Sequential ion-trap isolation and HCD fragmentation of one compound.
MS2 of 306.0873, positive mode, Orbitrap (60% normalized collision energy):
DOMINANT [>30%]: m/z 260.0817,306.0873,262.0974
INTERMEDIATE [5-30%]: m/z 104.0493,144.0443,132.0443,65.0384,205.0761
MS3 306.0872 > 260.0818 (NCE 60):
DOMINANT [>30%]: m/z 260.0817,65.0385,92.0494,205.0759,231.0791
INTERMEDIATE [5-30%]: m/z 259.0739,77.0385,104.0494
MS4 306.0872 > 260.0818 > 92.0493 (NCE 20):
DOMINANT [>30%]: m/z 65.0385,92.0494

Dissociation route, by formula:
C17H12N3O3+ -(CH2O2)-> C16H10N3O+ -(C10H4N2O)-> C6H6N+
Precursor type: [M+H]+. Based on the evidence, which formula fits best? C17H11N3O3. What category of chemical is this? Benzoic acids and derivatives. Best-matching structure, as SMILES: O=C(O)c1cccc(Nc2ncnc3c2oc2ccccc23)c1.
